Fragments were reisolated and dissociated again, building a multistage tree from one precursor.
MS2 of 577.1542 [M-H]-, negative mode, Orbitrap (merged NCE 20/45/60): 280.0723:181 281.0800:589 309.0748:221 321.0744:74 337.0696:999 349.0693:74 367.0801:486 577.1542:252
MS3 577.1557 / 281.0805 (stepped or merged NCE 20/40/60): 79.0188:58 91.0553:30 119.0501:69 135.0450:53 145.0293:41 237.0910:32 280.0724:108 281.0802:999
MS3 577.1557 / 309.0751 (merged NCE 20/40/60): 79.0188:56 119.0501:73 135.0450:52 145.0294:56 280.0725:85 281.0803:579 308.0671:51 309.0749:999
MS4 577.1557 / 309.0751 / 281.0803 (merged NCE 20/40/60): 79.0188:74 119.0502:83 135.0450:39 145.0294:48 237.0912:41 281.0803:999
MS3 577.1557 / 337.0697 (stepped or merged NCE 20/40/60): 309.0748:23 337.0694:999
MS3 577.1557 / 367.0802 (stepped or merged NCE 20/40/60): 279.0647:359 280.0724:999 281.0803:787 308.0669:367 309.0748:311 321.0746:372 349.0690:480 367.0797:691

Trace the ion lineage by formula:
C27H29O14-, minus C10H16O10 gives C17H13O4-
C27H29O14-, minus C9H16O9 gives C18H13O5-, minus CO gives C17H13O4-
C27H29O14-, minus C8H16O8 gives C19H13O6-
C27H29O14-, minus C7H14O7 gives C20H15O7-
formula	C27H30O14
smiles	O=c1cc(-c2ccccc2)oc2c(C3OC(CO)C(O)C(O)C3O)c(O)c(C3OC(CO)C(O)C(O)C3O)c(O)c12
name	chrisin-6,8-C-glycoside
reported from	Passiflora quadrangularis, Lychnophora ericoides
